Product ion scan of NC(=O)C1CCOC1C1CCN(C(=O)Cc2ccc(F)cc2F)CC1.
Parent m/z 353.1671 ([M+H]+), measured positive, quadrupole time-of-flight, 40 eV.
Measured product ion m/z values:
m/z	Int.	assignment
91.055	7	C7H7+
93.071	8
96.082	6	C6H10N+
107.086	5
119.086	10
127.036	72	C7H5F2+
137.097	11
152.108	10
153.092	9
154.124	6	C9H16NO+
164.108	16
165.092	5
170.119	9	C9H16NO2+
181.135	7
182.118	100
199.145	45	C10H19N2O2+
CCS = 179.9
